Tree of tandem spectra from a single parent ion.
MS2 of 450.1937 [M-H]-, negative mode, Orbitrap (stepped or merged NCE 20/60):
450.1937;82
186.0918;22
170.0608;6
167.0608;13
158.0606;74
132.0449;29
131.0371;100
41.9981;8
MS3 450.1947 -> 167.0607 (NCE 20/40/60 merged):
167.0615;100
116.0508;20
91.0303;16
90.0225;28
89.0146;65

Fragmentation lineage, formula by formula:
C27H24N5O2- -(C16H17N3O2)-> C11H7N2-
- Neutral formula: C27H25N5O2
- Structure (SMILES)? Cc1nn(-c2ccccc2)c2nc(C(=O)N3CCC(C4C(=O)Nc5ccccc54)CC3)ccc12
